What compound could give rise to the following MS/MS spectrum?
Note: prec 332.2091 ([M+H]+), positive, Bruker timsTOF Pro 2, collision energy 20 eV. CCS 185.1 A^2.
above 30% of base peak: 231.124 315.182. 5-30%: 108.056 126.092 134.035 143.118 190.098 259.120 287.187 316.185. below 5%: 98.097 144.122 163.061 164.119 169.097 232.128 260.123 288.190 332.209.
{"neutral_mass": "331.2008", "precursor_ion": "C17H26N5O2+", "fragments": "315.182 C17H23N4O2+, 287.187 C16H23N4O+, 231.124 C12H15N4O+, 143.118 C7H15N2O+, 126.092 C7H12NO+", "neutral_losses": "H3N (ammonia) to 315.182, CH3NO (formamide (or NH3 + CO)) to 287.187", "formula": "C17H25N5O2", "rdbe": "8", "groups": "amide, nitrile, urea", "smiles": "CC(C)(C)n1cc(C#N)cc1NC(=O)NCC1(C(N)=O)CCCC1"}
